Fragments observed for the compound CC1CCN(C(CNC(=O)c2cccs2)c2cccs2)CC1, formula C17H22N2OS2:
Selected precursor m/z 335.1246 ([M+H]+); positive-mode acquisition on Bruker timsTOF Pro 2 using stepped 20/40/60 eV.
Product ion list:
High (30-100%): 110.9904 [C5H3OS+]; 236.0206 [C11H10NOS2+] | Mid (5-30%): 100.1125 [C6H14N+]; 335.1254 [C17H23N2OS2+] | Low (0-5%): 82.9954 [C4H3S+]; 112.9863; 152.0169 [C7H6NOS+]; 238.0166
CCS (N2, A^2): 177.3
